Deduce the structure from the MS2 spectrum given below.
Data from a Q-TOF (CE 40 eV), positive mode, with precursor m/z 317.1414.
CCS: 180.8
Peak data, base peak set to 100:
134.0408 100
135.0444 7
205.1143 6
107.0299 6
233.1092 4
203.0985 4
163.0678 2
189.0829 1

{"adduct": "[M+H]+", "neutral_mass": "316.1336", "fragments": "233.1092 C13H14FN2O+, 205.1143 C12H14FN2+, 203.0985 C12H12FN2+, 134.0408 C8H5FN+, 107.0299 C7H4F+", "formula": "C16H17FN4O2", "groups": "tertiary amine, nitrile, benzene ring, morpholine, aryl fluoride", "smiles": "Cc1noc(C2CN(Cc3cc(C#N)ccc3F)CC(C)O2)n1", "name": "4-fluoro-3-{[(2R,6R)-2-methyl-6-(3-methyl-1,2,4-oxadiazol-5-yl)morpholin-4-yl]methyl}benzonitrile"}
